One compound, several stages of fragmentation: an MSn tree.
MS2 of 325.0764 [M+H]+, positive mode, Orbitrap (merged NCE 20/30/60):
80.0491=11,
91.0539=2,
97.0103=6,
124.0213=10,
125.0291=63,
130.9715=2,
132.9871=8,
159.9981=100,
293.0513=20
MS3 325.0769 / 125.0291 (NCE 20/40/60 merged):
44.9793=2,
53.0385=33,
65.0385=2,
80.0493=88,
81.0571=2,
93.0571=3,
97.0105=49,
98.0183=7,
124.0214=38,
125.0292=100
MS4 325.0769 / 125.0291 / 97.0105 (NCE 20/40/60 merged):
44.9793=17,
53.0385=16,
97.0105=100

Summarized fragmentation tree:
C15H18ClN2O2S+, minus C9H11ClNO2 gives C6H7NS+, minus CH2N gives C5H5S+
Question: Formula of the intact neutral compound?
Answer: C15H17ClN2O2S
Question: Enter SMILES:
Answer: COC(CNC(=O)Nc1ccccc1C)c1ccc(Cl)s1
